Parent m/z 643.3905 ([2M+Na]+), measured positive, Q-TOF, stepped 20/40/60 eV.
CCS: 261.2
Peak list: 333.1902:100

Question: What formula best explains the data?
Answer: C15H26N4O3
Question: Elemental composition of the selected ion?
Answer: C30H52N8NaO6+
Question: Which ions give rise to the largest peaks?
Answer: 333.1902 C15H26N4NaO3+
